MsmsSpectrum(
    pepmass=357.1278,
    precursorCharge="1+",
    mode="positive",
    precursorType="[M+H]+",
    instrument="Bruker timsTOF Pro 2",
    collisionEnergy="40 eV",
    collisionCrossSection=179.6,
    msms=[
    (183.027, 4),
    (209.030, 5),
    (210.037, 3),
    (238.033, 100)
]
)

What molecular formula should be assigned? C19H20N2O3S
Canonical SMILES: COCC(C)(O)CNC(=O)c1ccccc1Sc1ccccc1C#N
